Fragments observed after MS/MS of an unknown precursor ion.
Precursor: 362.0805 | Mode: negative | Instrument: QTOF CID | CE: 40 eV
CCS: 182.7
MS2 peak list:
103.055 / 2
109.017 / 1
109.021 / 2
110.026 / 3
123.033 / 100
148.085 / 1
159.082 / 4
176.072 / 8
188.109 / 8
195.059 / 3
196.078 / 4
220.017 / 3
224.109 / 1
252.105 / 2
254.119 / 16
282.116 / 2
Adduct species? [M-H]-. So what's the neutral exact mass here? 363.0874. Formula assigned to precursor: C18H17ClNO5-. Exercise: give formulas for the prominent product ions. 254.119 C16H16NO2-, 188.109 C12H14NO-, 176.072 C10H10NO2-, 159.082 C11H11O-, 123.033 C6H5NO2-. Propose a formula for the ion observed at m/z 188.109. C12H14NO-. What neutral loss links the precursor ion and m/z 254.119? C2HClO3. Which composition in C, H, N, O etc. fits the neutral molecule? C18H18ClNO5. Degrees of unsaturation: 10. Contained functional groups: carboxylic acid; amide; benzene ring; furan; aryl chloride. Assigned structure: O=C(O)c1ccc(C(=O)NCC2(c3ccccc3Cl)CCOCC2)o1.
